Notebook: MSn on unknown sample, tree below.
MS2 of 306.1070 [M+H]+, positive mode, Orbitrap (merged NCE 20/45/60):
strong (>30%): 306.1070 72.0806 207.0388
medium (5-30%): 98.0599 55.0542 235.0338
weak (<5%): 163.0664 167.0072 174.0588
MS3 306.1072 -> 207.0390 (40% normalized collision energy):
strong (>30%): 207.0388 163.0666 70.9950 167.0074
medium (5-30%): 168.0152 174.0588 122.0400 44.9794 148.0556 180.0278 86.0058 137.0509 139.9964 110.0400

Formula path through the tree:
C15H17FN3OS+ -(C5H9NO)-> C10H8FN2S+
Formula	C15H16FN3OS
Smiles	O=C(Cc1csc(Nc2ccc(F)cc2)n1)N1CCCC1
